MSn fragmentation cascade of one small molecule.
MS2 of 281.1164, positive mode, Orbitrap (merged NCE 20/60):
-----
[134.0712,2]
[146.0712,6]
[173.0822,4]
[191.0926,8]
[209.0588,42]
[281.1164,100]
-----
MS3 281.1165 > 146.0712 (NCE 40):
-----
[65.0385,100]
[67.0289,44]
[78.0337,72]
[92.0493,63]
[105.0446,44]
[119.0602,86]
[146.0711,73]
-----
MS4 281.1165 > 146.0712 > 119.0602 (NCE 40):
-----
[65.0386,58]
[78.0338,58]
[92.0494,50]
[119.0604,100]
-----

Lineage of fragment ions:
C13H18ClN4O+ -(C5H10ClNO)-> C8H8N3+ -(CHN)-> C7H7N2+
Give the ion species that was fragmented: [M+H]+. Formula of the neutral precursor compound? C13H17ClN4O. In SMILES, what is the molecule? Cc1nn(C)c2nc(N3CCC(O)CC3)cc(Cl)c12.
